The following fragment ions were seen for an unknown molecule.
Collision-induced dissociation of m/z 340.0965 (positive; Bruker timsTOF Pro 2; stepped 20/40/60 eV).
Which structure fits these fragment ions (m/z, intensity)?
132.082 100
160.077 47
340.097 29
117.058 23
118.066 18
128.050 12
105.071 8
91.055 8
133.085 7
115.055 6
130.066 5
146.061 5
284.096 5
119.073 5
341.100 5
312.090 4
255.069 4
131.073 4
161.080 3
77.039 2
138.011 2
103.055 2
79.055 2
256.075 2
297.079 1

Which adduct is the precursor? [M+H]+
Formula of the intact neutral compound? C17H14ClN5O
SMILES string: n1c(-c2cccc(Cl)c2)nnn1CC(=O)N1CCc2ccccc21
